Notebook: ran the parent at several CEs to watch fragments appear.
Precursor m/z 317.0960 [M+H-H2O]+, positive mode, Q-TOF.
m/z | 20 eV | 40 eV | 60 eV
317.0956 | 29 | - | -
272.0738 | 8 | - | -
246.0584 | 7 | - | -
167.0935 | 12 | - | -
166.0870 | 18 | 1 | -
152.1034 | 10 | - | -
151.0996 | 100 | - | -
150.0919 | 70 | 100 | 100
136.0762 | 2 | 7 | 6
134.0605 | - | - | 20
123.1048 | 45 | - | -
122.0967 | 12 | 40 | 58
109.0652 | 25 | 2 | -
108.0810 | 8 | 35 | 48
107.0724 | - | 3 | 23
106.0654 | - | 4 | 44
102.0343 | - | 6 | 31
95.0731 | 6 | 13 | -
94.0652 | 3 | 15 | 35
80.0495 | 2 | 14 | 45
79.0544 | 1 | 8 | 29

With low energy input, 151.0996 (C9H13NO+) is the prominent product ion; with high energy input, 150.0919 (C9H12NO+) is.
formula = C16H18N2O4S
name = 1-[1-(2-cyanobenzenesulfonyl)piperidin-4-yl]cyclopropane-1-carboxylic acid
smiles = c1ccc(S(=O)(=O)N2CCC(C3(C(=O)O)CC3)CC2)c(C#N)c1
